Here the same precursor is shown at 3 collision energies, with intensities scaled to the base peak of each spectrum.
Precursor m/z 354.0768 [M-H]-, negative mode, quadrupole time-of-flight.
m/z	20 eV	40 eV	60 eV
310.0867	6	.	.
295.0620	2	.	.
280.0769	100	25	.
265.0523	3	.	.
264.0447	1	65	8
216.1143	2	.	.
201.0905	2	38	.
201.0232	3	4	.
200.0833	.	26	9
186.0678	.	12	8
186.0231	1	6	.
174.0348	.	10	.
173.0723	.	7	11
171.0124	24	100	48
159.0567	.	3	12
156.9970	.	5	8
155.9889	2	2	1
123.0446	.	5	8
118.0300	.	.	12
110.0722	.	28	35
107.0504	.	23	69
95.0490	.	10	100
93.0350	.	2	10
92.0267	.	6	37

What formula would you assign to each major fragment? 280.0769 C12H14N3O3S-; 264.0447 C11H10N3O3S-; 171.0124 C7H7O3S-; 110.0722 C5H8N3-; 107.0504 C7H7O-; 92.0267 C4H2N3-
Which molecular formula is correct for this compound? C14H17N3O6S
What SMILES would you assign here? COc1cc(S(=O)(=O)Nc2cc(C)n(C)n2)cc(C(=O)O)c1OC
